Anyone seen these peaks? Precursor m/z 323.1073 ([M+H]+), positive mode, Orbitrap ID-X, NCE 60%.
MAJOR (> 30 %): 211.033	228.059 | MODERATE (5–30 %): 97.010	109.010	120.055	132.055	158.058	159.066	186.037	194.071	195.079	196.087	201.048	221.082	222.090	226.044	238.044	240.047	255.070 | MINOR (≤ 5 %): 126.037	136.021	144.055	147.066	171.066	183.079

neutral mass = 322.1001
formula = C16H14N6S
smiles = c1cnc2ncnc(NCC(c3ccsc3)n3cccn3)c2c1
